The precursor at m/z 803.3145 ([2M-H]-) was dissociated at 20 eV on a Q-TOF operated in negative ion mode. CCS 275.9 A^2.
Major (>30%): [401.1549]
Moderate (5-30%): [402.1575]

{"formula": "C21H26N2O4S"}
